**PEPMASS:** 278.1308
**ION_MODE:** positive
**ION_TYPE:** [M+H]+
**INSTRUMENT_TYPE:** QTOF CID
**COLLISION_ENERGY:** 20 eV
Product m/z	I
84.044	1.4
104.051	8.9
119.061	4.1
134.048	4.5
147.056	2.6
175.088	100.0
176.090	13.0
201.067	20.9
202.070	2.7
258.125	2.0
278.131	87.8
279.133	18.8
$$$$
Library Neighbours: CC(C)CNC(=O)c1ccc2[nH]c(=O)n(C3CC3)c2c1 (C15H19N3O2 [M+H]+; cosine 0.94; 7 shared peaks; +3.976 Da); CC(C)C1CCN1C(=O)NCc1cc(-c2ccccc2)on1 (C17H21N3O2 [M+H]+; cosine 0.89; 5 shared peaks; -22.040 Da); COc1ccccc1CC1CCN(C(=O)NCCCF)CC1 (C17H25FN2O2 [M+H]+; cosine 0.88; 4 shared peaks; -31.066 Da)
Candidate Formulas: C16H20ClNO (+0.7 ppm), C14H16FN3O2 (+3.1 ppm), C13H21ClFNO2 (-3.5 ppm), C14H19N3OS (-4.9 ppm), C11H20ClF4N (+5.4 ppm); 19 CHNOPSFCl formulas within 10 ppm
Formula: C14H16FN3O2
Smiles: c1cc(C(=O)NCCCF)cc2c1[nH]c(=O)n2C1CC1
